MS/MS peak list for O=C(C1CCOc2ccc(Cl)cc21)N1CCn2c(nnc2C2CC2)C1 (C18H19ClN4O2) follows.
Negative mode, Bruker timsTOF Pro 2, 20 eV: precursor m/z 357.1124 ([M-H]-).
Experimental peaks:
tall [> 30 %] at m/z 163.0992 / 236.0485.
medium [5–30 %] at m/z 167.0269 / 357.1122.
short [≤ 5 %] at m/z 193.0061.
